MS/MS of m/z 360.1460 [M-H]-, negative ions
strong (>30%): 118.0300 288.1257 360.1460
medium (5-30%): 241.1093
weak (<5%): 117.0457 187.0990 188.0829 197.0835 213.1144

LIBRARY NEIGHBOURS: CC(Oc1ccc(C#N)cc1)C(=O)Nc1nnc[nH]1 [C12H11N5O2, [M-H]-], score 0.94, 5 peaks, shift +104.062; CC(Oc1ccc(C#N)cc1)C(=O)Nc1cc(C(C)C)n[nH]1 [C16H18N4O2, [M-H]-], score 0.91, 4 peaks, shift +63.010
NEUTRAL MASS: 361.1539
FORMULA: C20H19N5O2
FRAGMENTS: 288.1257 C17H14N5-, 241.1093 C13H13N4O-, 118.0300 C7H4NO-
SMILES: CCc1n[nH]c(-c2ccccc2NC(=O)C(C)Oc2ccc(C#N)cc2)n1
INSTRUMENT: Bruker timsTOF Pro 2
COLLISION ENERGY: 20 eV
CCS: 190.1
